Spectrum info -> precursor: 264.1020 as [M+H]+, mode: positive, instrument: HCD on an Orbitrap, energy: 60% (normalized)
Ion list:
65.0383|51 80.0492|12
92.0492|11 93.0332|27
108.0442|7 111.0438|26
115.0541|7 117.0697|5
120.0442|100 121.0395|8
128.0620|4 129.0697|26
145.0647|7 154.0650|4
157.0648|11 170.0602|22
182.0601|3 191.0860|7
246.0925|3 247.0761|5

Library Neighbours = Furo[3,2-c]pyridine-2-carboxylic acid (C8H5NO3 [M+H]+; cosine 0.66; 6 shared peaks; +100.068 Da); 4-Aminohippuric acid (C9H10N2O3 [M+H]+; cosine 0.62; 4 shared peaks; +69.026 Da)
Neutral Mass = 263.0946
Candidate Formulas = C17H13NO2 (+0.4 ppm), C9H15ClFN5O (-0.7 ppm), C9H17N3O4S (+2.8 ppm), C12H16F3NS (-3.2 ppm), C12H14ClN5 (+3.6 ppm); 11 CHNOPSFCl formulas within 5 ppm
Formula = C17H13NO2
Fragments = 170.0602 C11H8NO+; 129.0697 C10H9+; 120.0442 C7H6NO+; 93.0332 C6H5O+; 65.0383 C5H5+
Class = Benzenoids > Naphthalenes > Naphthols and derivatives
Smiles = Oc1ccccc1N=Cc1c(O)ccc2ccccc12
Name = HAMNO
